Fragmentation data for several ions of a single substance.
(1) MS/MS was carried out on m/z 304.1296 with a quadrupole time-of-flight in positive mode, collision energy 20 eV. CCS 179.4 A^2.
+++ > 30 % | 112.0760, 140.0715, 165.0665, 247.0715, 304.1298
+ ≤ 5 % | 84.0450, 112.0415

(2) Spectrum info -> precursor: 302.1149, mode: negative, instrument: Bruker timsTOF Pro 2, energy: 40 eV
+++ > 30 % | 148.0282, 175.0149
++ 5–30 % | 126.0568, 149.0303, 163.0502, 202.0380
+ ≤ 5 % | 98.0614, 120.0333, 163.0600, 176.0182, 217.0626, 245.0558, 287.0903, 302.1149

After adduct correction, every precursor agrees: 303.1223 from 304.1296 as [M+H]+; 303.1222 from 302.1149 as [M-H]-.
- what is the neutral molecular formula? C15H17N3O4
- Fragment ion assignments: from the [M-H]- precursor, 202.0380 C10H6N2O3-; 175.0149 C8H3N2O3-; 163.0502 C8H7N2O2-; 148.0282 C7H4N2O2-; 126.0568 C6H8NO2-
- Structure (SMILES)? CCN1CC(C(=O)Nc2ccc3c(c2)oc(=O)n3C)CC1=O
